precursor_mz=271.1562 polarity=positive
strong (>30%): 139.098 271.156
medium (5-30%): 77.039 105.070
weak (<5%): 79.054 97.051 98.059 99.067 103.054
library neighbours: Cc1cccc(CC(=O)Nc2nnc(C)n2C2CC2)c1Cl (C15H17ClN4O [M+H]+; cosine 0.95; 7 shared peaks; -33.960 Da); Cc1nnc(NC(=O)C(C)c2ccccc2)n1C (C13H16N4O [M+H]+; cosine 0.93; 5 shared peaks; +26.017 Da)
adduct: [M+H]+
neutral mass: 270.1481
formula: C15H18N4O
precursor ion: C15H19N4O+
fragments: 139.098 C6H11N4+; 105.070 C8H9+; 103.054 C8H7+; 99.067 C3H7N4+; 79.054 C6H7+; 77.039 C6H5+
name: N-(4-cyclopropyl-5-methyl-4H-1,2,4-triazol-3-yl)-2-(4-methylphenyl)acetamide
smiles: Cc1ccc(CC(=O)Nc2nnc(C)n2C2CC2)cc1
instrument: Bruker timsTOF Pro 2
collision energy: stepped 20/40/60 eV
ccs: 160.7
